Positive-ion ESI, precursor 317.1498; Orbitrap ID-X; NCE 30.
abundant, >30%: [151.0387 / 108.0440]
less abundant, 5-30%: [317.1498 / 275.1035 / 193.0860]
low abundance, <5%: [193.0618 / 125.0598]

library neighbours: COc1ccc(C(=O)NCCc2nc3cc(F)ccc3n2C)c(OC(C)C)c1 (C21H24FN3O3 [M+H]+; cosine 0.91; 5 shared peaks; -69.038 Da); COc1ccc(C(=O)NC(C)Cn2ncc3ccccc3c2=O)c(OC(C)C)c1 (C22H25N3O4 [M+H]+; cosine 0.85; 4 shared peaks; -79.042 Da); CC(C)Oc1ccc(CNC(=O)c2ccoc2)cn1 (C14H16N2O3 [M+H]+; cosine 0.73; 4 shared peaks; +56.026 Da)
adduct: [M+H]+
formula: C17H20N2O4
fragments: 275.1035 C14H15N2O4+; 193.0860 C11H13O3+; 193.0618 C9H9N2O3+; 151.0387 C8H7O3+; 125.0598 C7H9O2+; 108.0440 C6H6NO+
neutral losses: C3H6 (propene) to 275.1035
smiles: COc1cc(C(=O)NN=Cc2ccc(C)o2)ccc1OC(C)C
